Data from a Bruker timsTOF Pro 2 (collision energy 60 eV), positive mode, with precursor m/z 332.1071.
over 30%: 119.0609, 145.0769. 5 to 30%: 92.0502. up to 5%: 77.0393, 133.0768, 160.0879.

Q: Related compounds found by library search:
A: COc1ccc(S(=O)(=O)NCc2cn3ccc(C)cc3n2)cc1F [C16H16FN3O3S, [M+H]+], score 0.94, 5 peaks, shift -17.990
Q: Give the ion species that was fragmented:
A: [M+H]+
Q: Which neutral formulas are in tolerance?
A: C16H17N3O3S (+2.3 ppm), C11H18ClN7OS (+4.9 ppm), C16H20ClF2NS (+7.6 ppm); 67 CHNOPSFCl formulas within 10 ppm
Q: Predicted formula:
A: C16H17N3O3S
Q: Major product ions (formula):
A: 145.0769 C9H9N2+, 133.0768 C8H9N2+, 119.0609 C7H7N2+
Q: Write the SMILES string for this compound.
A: COc1ccc(S(=O)(=O)NCc2cn3ccc(C)cc3n2)cc1
